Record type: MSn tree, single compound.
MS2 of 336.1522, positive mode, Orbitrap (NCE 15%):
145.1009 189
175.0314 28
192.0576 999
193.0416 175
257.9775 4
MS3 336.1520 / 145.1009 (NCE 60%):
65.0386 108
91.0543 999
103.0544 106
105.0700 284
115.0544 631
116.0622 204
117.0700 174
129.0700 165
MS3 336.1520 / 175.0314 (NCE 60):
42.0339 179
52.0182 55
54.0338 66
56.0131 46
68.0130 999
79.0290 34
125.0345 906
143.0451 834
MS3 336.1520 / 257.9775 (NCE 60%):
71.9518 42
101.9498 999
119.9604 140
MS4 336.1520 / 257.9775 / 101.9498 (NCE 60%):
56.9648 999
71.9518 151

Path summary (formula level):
C17H20F2N3O2+, minus C6H7F2N3O2 gives C11H13+
C17H20F2N3O2+, minus C11H15N gives C6H5F2N2O2+
Q: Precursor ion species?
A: [M+H]+
Q: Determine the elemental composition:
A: C17H19F2N3O2
Q: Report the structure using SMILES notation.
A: C(F)(F)Oc1cc(C(=O)NC2(C)CCCc3ccccc32)nn1C
